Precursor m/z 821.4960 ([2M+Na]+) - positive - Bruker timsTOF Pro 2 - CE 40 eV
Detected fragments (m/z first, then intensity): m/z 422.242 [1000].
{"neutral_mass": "399.2522", "formula": "C23H33N3O3"}
